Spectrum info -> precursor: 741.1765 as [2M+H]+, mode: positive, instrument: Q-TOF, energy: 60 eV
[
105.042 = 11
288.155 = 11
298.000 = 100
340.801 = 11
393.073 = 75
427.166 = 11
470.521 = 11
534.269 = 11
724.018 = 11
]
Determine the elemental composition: C17H20Cl2N2O3
